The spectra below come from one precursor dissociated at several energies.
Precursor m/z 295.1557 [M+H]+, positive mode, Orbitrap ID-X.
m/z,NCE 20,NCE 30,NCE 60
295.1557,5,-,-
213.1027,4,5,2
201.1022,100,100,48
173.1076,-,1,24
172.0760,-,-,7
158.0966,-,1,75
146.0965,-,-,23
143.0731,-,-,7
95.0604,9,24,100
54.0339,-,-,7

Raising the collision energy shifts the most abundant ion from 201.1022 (C12H13N2O+) to 95.0604 (C5H7N2+).
Molecular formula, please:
C17H18N4O
Name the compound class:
Indoles and derivatives / N-alkylindoles
Common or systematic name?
alosetron
Which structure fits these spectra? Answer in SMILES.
c12ccccc1n(C)c1c2C(=O)N(Cc2nc[nH]c2C)CC1
